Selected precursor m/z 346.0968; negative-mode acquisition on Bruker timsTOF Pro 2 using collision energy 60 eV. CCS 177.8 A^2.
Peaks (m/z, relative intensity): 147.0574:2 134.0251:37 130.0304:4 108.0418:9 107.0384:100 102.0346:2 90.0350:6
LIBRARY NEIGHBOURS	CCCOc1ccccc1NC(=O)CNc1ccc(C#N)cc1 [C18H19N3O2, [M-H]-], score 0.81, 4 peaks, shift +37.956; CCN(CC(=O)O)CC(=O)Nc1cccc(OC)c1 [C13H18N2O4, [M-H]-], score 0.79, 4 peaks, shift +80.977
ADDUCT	[M-H]-
NEUTRAL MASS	347.1037
FORMULA	C17H18ClN3O3
GROUPS	amide, methoxy, aniline nitrogen, benzene ring, aryl chloride
SMILES	CNC(=O)c1ccc(Cl)c(NCC(=O)Nc2ccccc2OC)c1
